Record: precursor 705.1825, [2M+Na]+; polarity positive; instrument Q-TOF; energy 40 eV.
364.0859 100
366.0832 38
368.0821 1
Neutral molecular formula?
C15H20ClN3O2S
Formula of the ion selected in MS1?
C30H40Cl2N6NaO4S2+
